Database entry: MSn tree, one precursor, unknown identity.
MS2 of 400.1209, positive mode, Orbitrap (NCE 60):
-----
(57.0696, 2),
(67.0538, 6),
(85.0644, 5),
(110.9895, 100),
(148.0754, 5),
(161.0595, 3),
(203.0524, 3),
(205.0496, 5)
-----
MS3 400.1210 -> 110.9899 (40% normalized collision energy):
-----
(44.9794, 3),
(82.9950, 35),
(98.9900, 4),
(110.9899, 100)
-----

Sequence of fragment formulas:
C21H22NO5S+ -(C16H19NO4)-> C5H3OS+
Which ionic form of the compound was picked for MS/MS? [M+H]+
Molecular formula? C21H21NO5S
Putative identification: 4-hydroxy-2-(3-methoxyphenyl)-1-(oxolan-2-ylmethyl)-3-(thiophene-2-carbonyl)-2H-pyrrol-5-one
Proposed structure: COc1cccc(C2C(C(=O)c3cccs3)=C(O)C(=O)N2CC2CCCO2)c1
